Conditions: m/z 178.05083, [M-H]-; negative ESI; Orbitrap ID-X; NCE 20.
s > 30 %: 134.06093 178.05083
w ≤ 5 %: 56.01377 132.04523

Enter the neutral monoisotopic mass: 179.0582. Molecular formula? C9H9NO3. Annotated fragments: 134.06093 C8H8NO-. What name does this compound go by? Hippuric acid. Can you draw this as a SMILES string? O=C(O)CNC(=O)c1ccccc1.
